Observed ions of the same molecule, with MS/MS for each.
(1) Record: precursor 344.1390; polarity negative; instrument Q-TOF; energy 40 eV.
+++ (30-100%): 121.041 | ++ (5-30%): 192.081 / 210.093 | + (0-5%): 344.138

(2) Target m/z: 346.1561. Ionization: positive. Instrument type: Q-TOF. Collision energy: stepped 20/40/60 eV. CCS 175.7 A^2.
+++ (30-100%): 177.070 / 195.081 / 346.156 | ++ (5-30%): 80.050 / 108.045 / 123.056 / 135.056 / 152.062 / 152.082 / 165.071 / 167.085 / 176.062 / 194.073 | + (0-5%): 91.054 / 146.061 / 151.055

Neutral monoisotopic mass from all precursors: 345.1463 from 344.1390 as [M-H]-, 345.1488 from 346.1561 as [M+H]+.
Q: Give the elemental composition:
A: C21H19N3O2
Q: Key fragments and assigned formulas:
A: from the [M+H]+ precursor, 195.081 C14H11O+, 194.073 C12H8N3+, 177.070 C14H9+, 152.082 C7H10N3O+, 108.045 C6H6NO+
Q: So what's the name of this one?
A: 6-(2-benzylbenzoyl)-3H,4H,5H,6H,7H,8H-pyrido[4,3-d]pyrimidin-4-one
Q: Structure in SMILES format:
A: O=C(c1ccccc1Cc1ccccc1)N1CCc2nc[nH]c(=O)c2C1
